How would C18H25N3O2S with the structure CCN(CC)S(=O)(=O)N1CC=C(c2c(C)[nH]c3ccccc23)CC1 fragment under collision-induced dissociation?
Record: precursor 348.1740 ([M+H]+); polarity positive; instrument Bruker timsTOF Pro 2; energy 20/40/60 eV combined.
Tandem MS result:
moderate (5-30%):
196.1104 / 182.0960 / 165.0696 [C13H9+] / 184.1123 [C13H14N+] / 167.0739 [C12H9N+] / 168.0801 / 136.0428 [C4H10NO2S+] / 219.1170 / 275.0853 [C14H15N2O2S+] / 348.1731 [C18H26N3O2S+] / 169.0863
intense (>30%):
211.1236 [C14H15N2+]
CCS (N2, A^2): 181.8
